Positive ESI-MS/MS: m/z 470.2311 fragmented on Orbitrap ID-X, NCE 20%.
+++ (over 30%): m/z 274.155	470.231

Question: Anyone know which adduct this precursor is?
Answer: [M+H]+
Question: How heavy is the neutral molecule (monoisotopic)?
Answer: 469.2245
Question: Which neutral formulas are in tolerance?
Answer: C20H37FNO8P (-0.6 ppm), C17H35F4N3O5S (+1.0 ppm), C25H32ClN5O2 (-1.3 ppm), C18H37ClF4N3O2P (-2.1 ppm), C14H34ClF2N7O6 (+2.4 ppm); 78 CHNOPSFCl formulas within 5 ppm
Question: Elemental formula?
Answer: C25H32ClN5O2
Question: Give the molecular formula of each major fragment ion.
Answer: 274.155 C15H20N3O2+
Question: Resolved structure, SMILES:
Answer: CCc1nn(CCCN2CCN(c3cccc(Cl)c3)CC2)c(=O)n1CCOc1ccccc1
Question: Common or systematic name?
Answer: nefazodone
